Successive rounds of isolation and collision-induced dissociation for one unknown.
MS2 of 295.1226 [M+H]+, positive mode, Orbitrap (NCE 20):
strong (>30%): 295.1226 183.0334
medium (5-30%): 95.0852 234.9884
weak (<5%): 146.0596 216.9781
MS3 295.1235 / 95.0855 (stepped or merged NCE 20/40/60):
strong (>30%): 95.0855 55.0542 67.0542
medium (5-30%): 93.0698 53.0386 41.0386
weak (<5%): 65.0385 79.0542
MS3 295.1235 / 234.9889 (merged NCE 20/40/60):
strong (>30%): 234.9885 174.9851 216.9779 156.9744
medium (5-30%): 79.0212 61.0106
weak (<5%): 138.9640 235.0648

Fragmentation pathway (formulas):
C13H19N4O2S+, minus C6H8N4O2S gives C7H11+
{"formula": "C13H18N4O2S", "smiles": "CC1CC(Nc2ncc3c(n2)SCC(=O)N3)CCC1O"}
